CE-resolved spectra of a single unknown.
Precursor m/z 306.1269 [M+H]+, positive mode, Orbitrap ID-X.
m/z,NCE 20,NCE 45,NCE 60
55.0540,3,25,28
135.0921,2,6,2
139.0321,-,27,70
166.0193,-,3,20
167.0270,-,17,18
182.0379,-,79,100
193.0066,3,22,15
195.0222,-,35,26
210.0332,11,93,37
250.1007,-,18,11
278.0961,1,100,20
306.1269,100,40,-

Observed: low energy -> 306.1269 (C15H20N3O2S+) base peak; high energy -> 182.0379 (C7H8N3OS+) base peak.
- Give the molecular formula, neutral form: C15H19N3O2S
- Write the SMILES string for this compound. CCC1(CNC(=O)c2cnc3c(c2)NC(=O)CS3)CCC1
